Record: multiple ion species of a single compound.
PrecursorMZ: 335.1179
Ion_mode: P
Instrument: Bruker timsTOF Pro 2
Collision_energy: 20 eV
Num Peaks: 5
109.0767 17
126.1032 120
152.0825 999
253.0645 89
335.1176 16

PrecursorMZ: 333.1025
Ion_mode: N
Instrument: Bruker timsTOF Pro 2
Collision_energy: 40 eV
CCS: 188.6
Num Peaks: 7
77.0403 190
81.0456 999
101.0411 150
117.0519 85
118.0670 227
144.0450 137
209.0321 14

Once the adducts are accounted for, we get 334.1106 from 335.1179 as [M+H]+; 334.1098 from 333.1025 as [M-H]-.
Neutral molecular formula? C15H18N4O3S
Top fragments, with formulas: from the [M-H]- precursor, 118.0670 C8H8N-; 101.0411 C8H5-; 81.0456 C4H5N2-; 77.0403 C6H5-
Can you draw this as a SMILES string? n1(CCNC(=O)NC2CS(=O)(=O)c3ccccc32)cc(C)cn1
